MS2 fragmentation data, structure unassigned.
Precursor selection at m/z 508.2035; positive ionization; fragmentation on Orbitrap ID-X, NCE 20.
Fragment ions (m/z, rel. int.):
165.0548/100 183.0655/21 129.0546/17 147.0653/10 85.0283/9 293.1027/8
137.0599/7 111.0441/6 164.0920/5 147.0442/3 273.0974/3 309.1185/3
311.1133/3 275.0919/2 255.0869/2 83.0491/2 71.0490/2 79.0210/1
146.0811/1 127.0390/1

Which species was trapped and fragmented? [M+NH4]+
What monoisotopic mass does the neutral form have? 490.1686
Parent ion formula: C21H34NO13+
Can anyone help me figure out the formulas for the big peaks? 293.1027 C15H17O6+; 183.0655 C9H11O4+; 165.0548 C9H9O3+; 147.0653 C6H11O4+; 137.0599 C8H9O2+; 129.0546 C6H9O3+; 111.0441 C6H7O2+; 85.0283 C4H5O2+
Give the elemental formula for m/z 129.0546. C6H9O3+
Fragment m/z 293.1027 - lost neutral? C6H17NO7
Molecular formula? C21H30O13
Sum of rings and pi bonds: 7
Predicted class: Lipids and lipid-like molecules > Prenol lipids > Terpene glycosides
Biosynthetic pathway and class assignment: Terpenoids > Monoterpenoids
Substructures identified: ketone, alcohol, glycoside
Give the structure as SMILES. CC1=CC(=O)C2(OC3OC(C)C(O)C(O)C3O)C=COC(OC3OC(CO)C(O)C(O)C3O)C12
Putative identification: Teucardoside
Best-documented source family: Lamiaceae
